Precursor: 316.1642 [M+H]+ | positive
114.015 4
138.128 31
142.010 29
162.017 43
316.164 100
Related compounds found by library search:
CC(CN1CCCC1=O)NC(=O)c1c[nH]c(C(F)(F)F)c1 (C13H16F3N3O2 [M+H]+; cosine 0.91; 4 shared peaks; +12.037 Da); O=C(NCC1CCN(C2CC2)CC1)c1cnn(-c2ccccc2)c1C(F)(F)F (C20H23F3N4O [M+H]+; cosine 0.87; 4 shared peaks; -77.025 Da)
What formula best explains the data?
C15H20F3N3O
What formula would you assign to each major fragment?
162.017 C6H3F3NO+, 142.010 C6H2F2NO+, 138.128 C9H16N+, 114.015 C5H2F2N+
Identify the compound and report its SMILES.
O=C(NCC1CCN(C2CC2)CC1)c1c[nH]c(C(F)(F)F)c1
Which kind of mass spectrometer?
Bruker timsTOF Pro 2
CE:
20/40/60 eV combined
Collision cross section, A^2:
172.2
